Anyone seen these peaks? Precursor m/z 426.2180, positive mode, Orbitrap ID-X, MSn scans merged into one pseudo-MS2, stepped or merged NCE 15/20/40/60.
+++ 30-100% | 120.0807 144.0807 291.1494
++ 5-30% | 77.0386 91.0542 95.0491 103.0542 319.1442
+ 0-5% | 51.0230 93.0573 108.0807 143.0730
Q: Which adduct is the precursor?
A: [M+H]+
Q: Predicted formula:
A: C27H27N3O2
Q: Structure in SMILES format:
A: Cc1[nH]c2ccccc2c1CC(=O)NC(Cc1ccccc1)C(=O)N(C)c1ccccc1
Q: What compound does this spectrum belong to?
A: pf74
